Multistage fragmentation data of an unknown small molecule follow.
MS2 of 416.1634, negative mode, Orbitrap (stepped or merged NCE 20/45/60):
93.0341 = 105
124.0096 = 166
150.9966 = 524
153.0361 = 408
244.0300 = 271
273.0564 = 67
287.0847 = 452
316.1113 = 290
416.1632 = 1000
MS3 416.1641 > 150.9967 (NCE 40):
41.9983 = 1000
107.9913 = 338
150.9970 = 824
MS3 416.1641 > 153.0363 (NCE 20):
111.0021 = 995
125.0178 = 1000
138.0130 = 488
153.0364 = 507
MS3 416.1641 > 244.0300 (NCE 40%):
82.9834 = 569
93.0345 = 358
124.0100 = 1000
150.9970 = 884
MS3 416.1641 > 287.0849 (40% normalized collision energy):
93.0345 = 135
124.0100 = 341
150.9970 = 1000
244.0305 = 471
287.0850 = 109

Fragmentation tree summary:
C21H26N3O4S- -(C15H23NO3)-> C6H3N2OS-
C21H26N3O4S- -(C15H19O4)-> C6H7N3S-
C21H26N3O4S- -(C9H18NO2)-> C12H8N2O2S-
C21H26N3O4S- -(C6H11NO2)-> C15H15N2O2S-
1. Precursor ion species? [M-H]-
2. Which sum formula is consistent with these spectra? C21H27N3O4S
3. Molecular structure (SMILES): CC(C)Oc1ccc(C(=O)Nc2nc3c(s2)CN(C(=O)OC(C)(C)C)CC3)cc1
4. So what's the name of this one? autogramin-2
